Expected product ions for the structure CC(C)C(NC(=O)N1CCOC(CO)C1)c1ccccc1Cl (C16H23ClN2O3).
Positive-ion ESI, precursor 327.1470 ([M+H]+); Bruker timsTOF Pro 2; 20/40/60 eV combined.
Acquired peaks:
strong (>30%): 118.0867 [C5H12NO2+] 125.0156 [C7H6Cl+]
medium (5-30%): 100.0761 [C5H10NO+] 167.0624 [C10H12Cl+] 327.1475 [C16H24ClN2O3+]
weak (<5%): 74.0603 [C3H8NO+] 89.0390 [C7H5+] 99.0000 139.0313 144.0661 [C6H10NO3+] 161.0928 [C6H13N2O3+]
CCS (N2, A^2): 173.6
